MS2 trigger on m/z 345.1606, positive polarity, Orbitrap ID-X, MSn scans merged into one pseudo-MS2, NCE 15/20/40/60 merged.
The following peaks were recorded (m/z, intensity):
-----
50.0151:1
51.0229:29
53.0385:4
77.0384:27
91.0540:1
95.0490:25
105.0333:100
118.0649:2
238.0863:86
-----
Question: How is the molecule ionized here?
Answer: [M+H]+
Question: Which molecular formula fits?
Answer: C22H20N2O2
Question: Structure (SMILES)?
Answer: c1(C(=O)NCc2ccccc2)ccccc1N(C)C(=O)c1ccccc1
